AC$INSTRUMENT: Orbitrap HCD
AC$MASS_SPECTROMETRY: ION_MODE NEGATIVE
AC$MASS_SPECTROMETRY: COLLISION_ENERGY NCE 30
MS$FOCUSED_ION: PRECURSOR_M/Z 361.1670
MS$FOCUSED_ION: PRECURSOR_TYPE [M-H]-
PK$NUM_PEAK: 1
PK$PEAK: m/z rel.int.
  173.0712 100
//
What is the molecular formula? C21H22N4O2. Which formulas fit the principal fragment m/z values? 173.0712 C10H9N2O-. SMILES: Cn1c(=O)ccc2ccc(NC(=O)NCCN3CCc4ccccc43)cc21.
